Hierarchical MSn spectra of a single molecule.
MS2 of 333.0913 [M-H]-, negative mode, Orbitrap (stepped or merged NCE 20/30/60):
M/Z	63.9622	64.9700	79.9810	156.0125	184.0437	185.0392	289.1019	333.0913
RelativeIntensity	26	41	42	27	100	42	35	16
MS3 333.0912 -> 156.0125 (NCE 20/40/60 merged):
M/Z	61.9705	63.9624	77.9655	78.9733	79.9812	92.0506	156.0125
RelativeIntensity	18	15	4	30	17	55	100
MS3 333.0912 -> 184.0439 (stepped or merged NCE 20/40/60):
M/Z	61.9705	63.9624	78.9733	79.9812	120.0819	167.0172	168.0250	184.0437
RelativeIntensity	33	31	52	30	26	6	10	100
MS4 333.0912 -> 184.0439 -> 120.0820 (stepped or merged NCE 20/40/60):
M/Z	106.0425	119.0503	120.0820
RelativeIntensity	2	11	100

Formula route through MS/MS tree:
C16H17N2O4S- -(C10H11NO2)-> C6H6NO2S-
C16H17N2O4S- -(C8H7NO2)-> C8H10NO2S-
Based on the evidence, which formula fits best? C16H18N2O4S. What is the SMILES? S(=O)(=O)(NC(C)c1cccnc1)c1ccc(CC)c(C(=O)O)c1.
